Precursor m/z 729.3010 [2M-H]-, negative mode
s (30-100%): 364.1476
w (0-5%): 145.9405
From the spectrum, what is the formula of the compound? C21H20FN3O2
Instrument: Bruker timsTOF Pro 2
Collision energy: stepped 20/40/60 eV
Collision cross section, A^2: 270.9
